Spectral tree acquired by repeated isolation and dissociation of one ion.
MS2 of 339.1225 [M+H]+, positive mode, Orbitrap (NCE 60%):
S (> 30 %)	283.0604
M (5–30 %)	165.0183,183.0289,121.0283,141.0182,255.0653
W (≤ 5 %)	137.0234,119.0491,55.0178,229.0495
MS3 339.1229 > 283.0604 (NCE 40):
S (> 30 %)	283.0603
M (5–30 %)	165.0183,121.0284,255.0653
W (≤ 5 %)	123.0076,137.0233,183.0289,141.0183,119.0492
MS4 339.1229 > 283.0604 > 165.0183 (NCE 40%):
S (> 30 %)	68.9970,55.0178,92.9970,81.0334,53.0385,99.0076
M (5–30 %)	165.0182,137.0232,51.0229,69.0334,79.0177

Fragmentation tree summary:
C20H19O5+ -(C4H8)-> C16H11O5+
- Elemental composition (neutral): C20H18O5
- Which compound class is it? Isoflavonoids
- Give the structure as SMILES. CC(C)=CCc1c(O)cc2occ(-c3ccc(O)cc3)c(=O)c2c1O
- Putative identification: Wighteone
